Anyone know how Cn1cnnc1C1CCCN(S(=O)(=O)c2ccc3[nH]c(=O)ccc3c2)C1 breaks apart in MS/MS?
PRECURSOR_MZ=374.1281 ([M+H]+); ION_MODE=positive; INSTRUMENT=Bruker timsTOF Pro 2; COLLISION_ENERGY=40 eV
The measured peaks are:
374.129=0.45 [C17H20N5O3S+] 229.076=0.38 167.130=1.00 [C8H15N4+] 160.040=0.27 144.045=0.45 [C9H6NO+] 138.103=0.56 [C7H12N3+] 136.087=0.32 [C7H10N3+] 110.072=0.60 [C5H8N3+]
Ion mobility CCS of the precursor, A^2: 190.4
